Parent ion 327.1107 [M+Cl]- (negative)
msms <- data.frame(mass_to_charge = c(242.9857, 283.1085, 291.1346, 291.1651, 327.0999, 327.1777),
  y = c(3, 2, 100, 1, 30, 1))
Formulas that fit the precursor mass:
C10H21ClN6O2 (-0.5 ppm), C16H21FN2S (+1.2 ppm), C13H22F2N2OS (-2.7 ppm), C15H20N2O4 (-3.5 ppm), C13H19F3N2O2 (+4.9 ppm); 11 CHNOPSFCl formulas within 5 ppm
Proposed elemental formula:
C15H20N2O4
What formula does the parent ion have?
C15H20ClN2O4-
Neutral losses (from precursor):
ClH (hydrogen chloride) to 291.1346
Resolved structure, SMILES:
CC1CC(NC(=O)NCc2cccc(C(=O)O)c2)C(C)O1
Which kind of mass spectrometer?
Orbitrap ID-X
CE:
15% (normalized)
